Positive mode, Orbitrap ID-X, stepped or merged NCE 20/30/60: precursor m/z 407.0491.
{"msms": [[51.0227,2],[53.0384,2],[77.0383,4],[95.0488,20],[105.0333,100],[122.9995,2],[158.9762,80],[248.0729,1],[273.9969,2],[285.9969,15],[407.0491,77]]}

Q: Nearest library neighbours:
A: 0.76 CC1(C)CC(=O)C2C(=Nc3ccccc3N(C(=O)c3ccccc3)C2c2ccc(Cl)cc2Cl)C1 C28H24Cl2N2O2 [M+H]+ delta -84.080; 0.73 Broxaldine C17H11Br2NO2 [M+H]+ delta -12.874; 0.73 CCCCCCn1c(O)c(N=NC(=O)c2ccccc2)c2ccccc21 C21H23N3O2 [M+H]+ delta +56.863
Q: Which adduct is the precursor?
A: [M+H]+
Q: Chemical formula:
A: C18H16Cl2N4OS
Q: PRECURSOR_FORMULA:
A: C18H17Cl2N4OS+
Q: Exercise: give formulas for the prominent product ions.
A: 285.9969 C11H10Cl2N3S+; 158.9762 C7H5Cl2+; 105.0333 C7H5O+; 77.0383 C6H5+
Q: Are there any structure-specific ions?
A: 105.0333 = benzoyl, 77.0383 = phenyl
Q: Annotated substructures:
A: amide, thioether, benzene ring, aryl chloride
Q: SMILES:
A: Cn1c(CNC(=O)c2ccccc2)nnc1SCc1ccc(Cl)c(Cl)c1
Q: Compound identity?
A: N-({5-[(3,4-dichlorobenzyl)sulfanyl]-4-methyl-4H-1,2,4-triazol-3-yl}methyl)benzamide
